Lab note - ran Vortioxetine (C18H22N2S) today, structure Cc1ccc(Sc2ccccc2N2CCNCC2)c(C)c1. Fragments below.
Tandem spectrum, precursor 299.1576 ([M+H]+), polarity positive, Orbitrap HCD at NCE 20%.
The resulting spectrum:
150.0371 16 C8H8NS+
256.1152 5 C16H18NS+
299.1579 100 C18H23N2S+
